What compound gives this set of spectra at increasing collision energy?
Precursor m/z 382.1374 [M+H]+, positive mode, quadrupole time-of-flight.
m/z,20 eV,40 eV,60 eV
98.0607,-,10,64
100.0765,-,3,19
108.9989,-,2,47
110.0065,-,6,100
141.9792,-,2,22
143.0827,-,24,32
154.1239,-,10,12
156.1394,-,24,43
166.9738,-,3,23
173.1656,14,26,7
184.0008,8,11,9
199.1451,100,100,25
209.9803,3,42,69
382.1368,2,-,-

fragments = 209.9803 C7H4N3OS2+, 199.1451 C10H19N2O2+, 184.0008 C6H6N3S2+, 173.1656 C9H21N2O+, 166.9738 C6H3N2S2+, 156.1394 C9H18NO+, 154.1239 C9H16NO+, 143.0827 C6H11N2O2+
formula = C16H23N5O2S2
smiles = CC(C)CN1CCOC(CNC(=O)Nc2nnc(-c3ccsc3)s2)C1
